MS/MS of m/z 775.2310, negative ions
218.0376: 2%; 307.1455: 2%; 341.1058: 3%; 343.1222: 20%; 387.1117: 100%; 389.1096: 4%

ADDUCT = [2M-H]-
FORMULA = C20H21ClN2O4
FRAGMENTS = 387.1117 C20H20ClN2O4-, 343.1222 C19H20ClN2O2-
GROUPS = carboxylic acid; amide; benzene ring; pyridine; piperidine; aryl chloride
SMILES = CC1CCC(C(=O)O)CN1C(=O)c1ccc(=O)n(Cc2ccccc2Cl)c1
INSTRUMENT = Bruker timsTOF Pro 2
COLLISION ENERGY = stepped 20/40/60 eV
CCS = 261.7
